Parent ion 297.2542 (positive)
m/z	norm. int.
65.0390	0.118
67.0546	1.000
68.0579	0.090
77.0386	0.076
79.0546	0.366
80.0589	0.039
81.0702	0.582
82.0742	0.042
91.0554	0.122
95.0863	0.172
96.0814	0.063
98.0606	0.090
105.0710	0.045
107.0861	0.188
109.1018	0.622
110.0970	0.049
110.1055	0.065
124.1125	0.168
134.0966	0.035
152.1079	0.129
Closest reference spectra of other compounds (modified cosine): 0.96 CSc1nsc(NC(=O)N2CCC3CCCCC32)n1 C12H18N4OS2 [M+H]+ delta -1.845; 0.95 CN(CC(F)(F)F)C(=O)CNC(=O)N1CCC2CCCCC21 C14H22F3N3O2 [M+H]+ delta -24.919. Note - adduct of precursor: [M+H]+. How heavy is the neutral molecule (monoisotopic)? 296.2464. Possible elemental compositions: C17H32N2O2 (+1.8 ppm), C10H29FN8O (+7.0 ppm). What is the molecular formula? C17H32N2O2. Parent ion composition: C17H33N2O2+. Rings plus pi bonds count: 3. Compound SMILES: CC(C)CC(CCO)CNC(=O)N1CCC2CCCCC21. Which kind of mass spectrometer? Bruker timsTOF Pro 2. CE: 60 eV. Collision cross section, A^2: 178.7.
